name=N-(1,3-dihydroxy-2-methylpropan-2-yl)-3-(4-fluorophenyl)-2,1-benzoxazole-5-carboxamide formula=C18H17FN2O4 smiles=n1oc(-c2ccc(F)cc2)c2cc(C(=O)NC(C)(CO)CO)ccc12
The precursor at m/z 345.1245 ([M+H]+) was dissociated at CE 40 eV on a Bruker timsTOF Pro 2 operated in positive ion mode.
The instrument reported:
tall (>30%): 184.056 [C12H7FN+],212.051 [C13H7FNO+],240.046 [C14H7FNO2+]
medium (5-30%): 123.025,157.046,239.038 [C14H6FNO2+]
short (<5%): 147.025,214.067 [C13H9FNO+],239.060
